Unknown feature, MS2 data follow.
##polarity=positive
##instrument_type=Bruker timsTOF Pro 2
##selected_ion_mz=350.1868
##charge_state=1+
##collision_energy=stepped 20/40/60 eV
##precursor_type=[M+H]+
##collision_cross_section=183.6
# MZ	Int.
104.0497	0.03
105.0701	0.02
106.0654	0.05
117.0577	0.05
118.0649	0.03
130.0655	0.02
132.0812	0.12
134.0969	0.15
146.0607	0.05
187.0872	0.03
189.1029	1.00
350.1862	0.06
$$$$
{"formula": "C21H23N3O2", "groups": "amide, lactam, aniline nitrogen, benzene ring", "smiles": "C1CN(C)C(=O)c2cc(NCC(=O)N3CCCc4ccccc43)ccc21", "name": "2-methyl-7-{[2-oxo-2-(1,2,3,4-tetrahydroquinolin-1-yl)ethyl]amino}-1,2,3,4-tetrahydroisoquinolin-1-one"}
